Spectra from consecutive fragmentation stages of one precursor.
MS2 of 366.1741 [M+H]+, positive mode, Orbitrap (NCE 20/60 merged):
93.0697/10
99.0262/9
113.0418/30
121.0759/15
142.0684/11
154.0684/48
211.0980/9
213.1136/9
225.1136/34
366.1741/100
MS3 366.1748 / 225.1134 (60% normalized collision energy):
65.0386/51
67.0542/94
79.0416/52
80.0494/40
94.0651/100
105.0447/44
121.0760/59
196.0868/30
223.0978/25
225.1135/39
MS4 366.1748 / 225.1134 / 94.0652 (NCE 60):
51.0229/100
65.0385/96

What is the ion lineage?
C20H24N5S+, minus C7H11NS gives C13H13N4+
FORMULA: C20H23N5S
SMILES: CC(C)(C)c1csc(CNc2nc(-c3cccnc3)nc3c2CCC3)n1
